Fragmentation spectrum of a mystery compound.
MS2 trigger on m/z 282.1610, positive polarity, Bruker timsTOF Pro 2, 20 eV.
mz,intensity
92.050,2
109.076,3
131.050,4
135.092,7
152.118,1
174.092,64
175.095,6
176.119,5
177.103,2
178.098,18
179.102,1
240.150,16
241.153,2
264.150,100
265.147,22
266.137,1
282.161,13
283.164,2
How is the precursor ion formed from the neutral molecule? [M+H]+
Molecule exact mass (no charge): 281.1528
Elemental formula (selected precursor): C17H20N3O+
Formula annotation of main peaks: 264.150 C17H18N3+; 178.098 C9H12N3O+; 174.092 C11H12NO+
Peak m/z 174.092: C11H12NO+
What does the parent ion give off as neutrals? H2O (water) to 264.150
Give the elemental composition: C17H19N3O
Unsaturation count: 10
Can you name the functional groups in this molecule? lactam; tertiary amine; benzene ring; pyridine
Top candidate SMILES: O=C1CC(c2ccccc2)N(Cc2ccccn2)CCN1
